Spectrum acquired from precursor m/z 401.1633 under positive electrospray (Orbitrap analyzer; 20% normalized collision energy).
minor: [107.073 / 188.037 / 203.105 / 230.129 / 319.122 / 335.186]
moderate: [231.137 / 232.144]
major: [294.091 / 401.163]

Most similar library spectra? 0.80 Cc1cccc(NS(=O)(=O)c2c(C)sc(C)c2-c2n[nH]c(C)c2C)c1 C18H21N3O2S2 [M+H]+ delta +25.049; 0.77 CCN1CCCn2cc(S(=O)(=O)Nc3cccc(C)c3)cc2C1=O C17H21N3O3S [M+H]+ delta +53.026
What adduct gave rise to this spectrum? [M+H]+
Which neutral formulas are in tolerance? C15H31Cl2N4O2P (-0.4 ppm), C20H24N4O3S (-2.2 ppm), C13H26F5N2O4P (+2.5 ppm), C12H23ClF2N8O3 (+2.6 ppm); 66 CHNOPSFCl formulas within 5 ppm
What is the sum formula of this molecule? C20H24N4O3S
Functional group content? aniline nitrogen, sulfonamide, benzene ring
Structure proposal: Cc1ccc(NS(=O)(=O)c2c(-c3nc(C4CCC4)no3)c(C)n(C)c2C)cc1
